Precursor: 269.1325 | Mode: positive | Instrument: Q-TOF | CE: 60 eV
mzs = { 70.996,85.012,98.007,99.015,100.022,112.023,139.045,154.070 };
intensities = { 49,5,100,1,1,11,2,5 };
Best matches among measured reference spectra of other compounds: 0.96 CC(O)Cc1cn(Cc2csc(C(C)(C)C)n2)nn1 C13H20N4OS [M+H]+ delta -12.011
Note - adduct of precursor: [M+H]+
Candidate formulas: C13H20N2O2S (+2.5 ppm), C11H25O3PS (-3.7 ppm), C12H22ClFO3 (+4.0 ppm), C18H17FO (-4.2 ppm); 18 CHNOPSFCl formulas within 10 ppm
What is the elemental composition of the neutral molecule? C13H20N2O2S
Deduced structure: CC(C)(C)c1nc(CN2CCCC2C(=O)O)cs1
